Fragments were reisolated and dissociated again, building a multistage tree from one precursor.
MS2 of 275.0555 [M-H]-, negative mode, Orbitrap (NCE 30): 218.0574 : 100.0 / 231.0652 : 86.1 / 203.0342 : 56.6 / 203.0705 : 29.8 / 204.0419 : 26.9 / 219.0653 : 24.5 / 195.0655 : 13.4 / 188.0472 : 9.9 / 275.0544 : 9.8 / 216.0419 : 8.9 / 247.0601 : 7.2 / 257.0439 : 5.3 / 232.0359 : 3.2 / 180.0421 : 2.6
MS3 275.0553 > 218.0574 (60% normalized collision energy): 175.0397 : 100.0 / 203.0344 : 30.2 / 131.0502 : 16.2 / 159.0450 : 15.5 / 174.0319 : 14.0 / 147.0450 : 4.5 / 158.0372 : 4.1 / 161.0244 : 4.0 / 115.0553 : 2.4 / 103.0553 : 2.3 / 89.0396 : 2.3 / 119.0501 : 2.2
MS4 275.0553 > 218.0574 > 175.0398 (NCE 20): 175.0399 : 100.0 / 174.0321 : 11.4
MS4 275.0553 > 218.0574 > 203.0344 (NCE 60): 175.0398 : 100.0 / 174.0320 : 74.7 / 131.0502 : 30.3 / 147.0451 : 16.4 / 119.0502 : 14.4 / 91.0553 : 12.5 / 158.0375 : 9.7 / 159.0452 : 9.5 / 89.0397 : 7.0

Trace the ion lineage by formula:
C14H11O6- -(C2HO2)-> C12H10O4- -(C2H3O)-> C10H7O3-
C14H11O6- -(C2HO2)-> C12H10O4- -(CH3)-> C11H7O4-
Molecular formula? C14H12O6. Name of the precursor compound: Talaroflavone. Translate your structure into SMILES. COc1cc(O)c2c(c1)C1(OC2=O)C(C)=CC(=O)C1O. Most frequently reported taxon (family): Pleosporaceae.
